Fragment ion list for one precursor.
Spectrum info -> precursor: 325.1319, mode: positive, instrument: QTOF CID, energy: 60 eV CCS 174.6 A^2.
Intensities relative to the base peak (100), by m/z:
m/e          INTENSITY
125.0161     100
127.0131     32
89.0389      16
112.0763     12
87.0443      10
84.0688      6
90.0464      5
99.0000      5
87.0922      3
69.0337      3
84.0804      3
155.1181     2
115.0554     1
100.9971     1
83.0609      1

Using [M+H]+, the arithmetic 325.1319 - 1.0073 gives 324.1246 Da for M.
Of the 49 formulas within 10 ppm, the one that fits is C16H21ClN2O3 (+1.7 ppm, RDBE 7).
Product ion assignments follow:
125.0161 C7H6Cl+, loss of C9H16N2O3; chlorobenzyl
112.0763 C6H10NO+, loss of C10H12ClNO2
89.0389 C7H5+, loss of C9H17ClN2O3
87.0443 C4H7O2+, loss of C12H15ClN2O
84.0688 C4H8N2+, loss of C12H14ClO3
The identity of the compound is O=C(O)CCCN1CCN(C(=O)Cc2ccccc2Cl)CC1, formula C16H21ClN2O3.
